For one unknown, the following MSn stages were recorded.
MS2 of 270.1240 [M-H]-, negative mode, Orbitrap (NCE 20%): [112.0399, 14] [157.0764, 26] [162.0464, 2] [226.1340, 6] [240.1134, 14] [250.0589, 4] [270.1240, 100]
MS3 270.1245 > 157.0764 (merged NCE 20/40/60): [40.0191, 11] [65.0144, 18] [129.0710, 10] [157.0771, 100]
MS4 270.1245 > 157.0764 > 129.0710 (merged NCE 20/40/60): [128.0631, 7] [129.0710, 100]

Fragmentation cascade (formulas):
C15H16N3O2- -(C5H7NO2)-> C10H9N2- -(N2)-> C10H9-
{"formula": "C15H17N3O2", "smiles": "Cc1ccc(-c2cc(C(=O)NC3(CO)CC3)[nH]n2)cc1"}
